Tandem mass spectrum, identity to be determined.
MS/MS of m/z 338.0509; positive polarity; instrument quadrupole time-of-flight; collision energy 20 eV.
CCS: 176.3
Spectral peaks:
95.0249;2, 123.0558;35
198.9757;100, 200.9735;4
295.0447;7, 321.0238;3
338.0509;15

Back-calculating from [M+H]+, 338.0509 - 1.0073 yields a neutral mass of 337.0436 Da.
Elemental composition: C14H16BrN3O2, +3.1 ppm, RDBE 8.
Explained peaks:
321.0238 C14H14BrN2O2+, loss of ammonia (H3N)
198.9757 C8H8BrO+, loss of C6H9N3O
123.0558 C6H7N2O+, loss of C8H10BrNO
Candidate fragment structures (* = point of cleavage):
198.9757 *Cc1cc(Br)cc(OC)c1
123.0558 *C(=O)c1ccn(CC)n1
Compound: CCn1ccc(C(=O)NCc2cc(Br)cc(OC)c2)n1; Formula: C14H16BrN3O2
